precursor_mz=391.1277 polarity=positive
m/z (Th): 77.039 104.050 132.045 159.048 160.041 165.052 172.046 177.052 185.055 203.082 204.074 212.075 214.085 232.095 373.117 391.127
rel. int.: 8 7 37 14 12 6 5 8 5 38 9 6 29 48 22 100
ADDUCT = [M+H]+
NEUTRAL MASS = 390.1191
FORMULA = C20H17F3N2O3
NEUTRAL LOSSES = H2O (water) to 373.117
SMILES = O=C(Cc1noc2ccccc12)N1CCOC(c2cccc(C(F)(F)F)c2)C1
INSTRUMENT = Bruker timsTOF Pro 2
COLLISION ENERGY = 20/40/60 eV combined
CCS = 189.8
